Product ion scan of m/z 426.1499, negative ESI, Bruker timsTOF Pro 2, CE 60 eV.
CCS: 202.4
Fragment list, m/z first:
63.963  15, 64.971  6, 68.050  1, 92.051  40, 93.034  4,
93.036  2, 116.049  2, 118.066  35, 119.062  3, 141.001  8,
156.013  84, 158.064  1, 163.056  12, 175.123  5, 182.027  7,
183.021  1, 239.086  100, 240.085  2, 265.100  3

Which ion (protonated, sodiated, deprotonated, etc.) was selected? [M-H]-. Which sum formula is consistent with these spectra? C22H25N3O4S. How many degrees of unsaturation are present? 12. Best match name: N-[1-(1-benzyl-2,5-dioxopyrrolidin-3-yl)piperidin-4-yl]benzenesulfonamide. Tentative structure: O=C1CC(N2CCC(NS(=O)(=O)c3ccccc3)CC2)C(=O)N1Cc1ccccc1.
